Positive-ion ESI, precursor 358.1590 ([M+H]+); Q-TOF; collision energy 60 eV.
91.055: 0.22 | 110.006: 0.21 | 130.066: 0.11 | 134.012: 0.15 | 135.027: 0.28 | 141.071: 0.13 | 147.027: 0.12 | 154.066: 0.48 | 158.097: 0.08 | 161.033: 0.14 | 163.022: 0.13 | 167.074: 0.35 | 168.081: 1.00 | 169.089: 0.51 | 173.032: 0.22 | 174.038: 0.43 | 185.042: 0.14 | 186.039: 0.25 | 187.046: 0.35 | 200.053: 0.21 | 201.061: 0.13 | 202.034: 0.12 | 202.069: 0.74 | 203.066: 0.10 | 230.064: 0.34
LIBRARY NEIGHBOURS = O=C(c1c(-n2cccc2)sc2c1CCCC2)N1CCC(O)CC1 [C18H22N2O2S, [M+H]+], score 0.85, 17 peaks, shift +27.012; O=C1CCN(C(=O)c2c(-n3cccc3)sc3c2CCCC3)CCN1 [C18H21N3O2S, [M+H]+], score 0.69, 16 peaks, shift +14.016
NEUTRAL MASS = 357.1511
FORMULA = C19H23N3O2S
RDBE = 10
SMILES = CN1CCCN(C(=O)c2c(-n3cccc3)sc3c2CCCC3)CC1=O
